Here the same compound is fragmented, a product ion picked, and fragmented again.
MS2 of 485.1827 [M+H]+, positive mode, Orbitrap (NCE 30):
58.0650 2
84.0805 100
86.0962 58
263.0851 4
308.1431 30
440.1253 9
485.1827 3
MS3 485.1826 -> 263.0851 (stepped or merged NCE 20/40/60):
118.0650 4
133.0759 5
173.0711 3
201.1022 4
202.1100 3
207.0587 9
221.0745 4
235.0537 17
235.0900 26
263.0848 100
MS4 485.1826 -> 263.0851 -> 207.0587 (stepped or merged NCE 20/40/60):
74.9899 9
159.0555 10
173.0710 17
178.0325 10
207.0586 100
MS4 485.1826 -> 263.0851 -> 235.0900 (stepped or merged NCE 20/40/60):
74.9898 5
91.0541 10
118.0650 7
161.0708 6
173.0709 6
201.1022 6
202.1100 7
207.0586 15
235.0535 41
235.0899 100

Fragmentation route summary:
C22H28F3N4O3S+ -(C9H13F3N2O)-> C13H15N2O2S+ -(C3H4O)-> C10H11N2OS+
C22H28F3N4O3S+ -(C9H13F3N2O)-> C13H15N2O2S+ -(CO)-> C12H15N2OS+
FORMULA	C22H27F3N4O3S
SMILES	c1cc(NC(=O)CSc2nc(=O)n(CCCN(C)C)c3c2CCCC3)ccc1OC(F)(F)F
